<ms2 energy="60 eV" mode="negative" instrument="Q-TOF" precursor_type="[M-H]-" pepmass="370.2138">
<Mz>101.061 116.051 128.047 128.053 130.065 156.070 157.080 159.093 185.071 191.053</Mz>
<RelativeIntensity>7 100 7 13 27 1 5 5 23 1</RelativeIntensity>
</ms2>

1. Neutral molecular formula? C21H29N3O3
2. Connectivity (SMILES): O=C(NCCc1c[nH]c2ccccc12)N1CCC(OCC2CCCO2)CC1
